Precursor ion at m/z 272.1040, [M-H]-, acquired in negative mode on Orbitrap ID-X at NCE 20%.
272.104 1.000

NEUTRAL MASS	273.1113
FORMULA	C14H15N3O3
PRECURSOR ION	C14H14N3O3-
